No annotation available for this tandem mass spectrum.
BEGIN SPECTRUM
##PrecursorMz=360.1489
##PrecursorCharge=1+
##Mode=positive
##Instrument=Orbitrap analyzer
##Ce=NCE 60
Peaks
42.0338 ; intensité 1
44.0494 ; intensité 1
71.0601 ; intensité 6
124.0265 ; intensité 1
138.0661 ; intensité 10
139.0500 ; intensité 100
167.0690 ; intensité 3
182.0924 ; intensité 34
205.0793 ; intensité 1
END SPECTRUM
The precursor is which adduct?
[M+H]+
Molecular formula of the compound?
C17H21N5O2S
Annotation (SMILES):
COc1nn(C)cc1C(=O)NCCn1nc(C)c(-c2cccs2)c1C
